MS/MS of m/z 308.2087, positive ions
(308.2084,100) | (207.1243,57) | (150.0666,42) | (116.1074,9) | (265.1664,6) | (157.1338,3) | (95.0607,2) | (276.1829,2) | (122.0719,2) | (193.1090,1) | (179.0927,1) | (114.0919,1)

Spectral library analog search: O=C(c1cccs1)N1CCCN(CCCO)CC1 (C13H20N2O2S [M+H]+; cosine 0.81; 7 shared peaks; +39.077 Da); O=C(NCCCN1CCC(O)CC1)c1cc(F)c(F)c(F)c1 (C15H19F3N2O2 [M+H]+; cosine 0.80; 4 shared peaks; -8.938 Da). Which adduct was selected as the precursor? [M+H]+. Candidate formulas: C15H25N5O2 (+1.9 ppm), C13H30N3O3P (-3.4 ppm), C14H29NO6 (+6.3 ppm), C10H23F2N9 (-9.8 ppm), C13H24F3N5 (+9.9 ppm); 10 CHNOPSFCl formulas within 10 ppm. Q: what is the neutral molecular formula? C15H25N5O2. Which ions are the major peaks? 265.1664 C13H21N4O2+; 207.1243 C10H15N4O+; 150.0666 C7H8N3O+; 116.1074 C6H14NO+. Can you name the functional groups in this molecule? amide; methoxy; tertiary amine. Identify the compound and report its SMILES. COCCN1CCCN(C(=O)c2cnc(N(C)C)cn2)CC1. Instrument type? Bruker timsTOF Pro 2. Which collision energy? 20 eV. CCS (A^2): 173.8.
